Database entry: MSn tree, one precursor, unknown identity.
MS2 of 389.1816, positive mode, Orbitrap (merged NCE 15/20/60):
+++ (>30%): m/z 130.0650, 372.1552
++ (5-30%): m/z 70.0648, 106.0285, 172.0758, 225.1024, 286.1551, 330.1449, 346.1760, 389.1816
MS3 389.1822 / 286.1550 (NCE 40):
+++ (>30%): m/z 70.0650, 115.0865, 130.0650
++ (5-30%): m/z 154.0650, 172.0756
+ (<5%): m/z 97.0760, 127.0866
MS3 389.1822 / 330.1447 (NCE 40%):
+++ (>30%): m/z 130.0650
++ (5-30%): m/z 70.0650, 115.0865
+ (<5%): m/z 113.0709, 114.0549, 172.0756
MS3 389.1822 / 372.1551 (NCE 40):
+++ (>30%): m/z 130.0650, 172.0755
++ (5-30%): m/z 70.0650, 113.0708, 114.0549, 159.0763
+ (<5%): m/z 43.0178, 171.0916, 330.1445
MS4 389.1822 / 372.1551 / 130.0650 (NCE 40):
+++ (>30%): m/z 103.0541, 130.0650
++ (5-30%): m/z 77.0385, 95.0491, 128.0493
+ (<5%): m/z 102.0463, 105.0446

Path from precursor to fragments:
C19H25N4O5+, minus C3H5NO3 gives C16H20N3O2+
C19H25N4O5+, minus C2H5NO gives C17H20N3O4+
C19H25N4O5+, minus H3N gives C19H22N3O5+, minus C10H14N2O5 gives C9H8N+
{"adduct": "[M+H]+", "formula": "C19H24N4O5", "class": "Amino acids, peptides, and analogues", "smiles": "CC(=O)c1cn(CCC(=O)NC(CCCNC(N)=O)C(=O)O)c2ccccc12"}
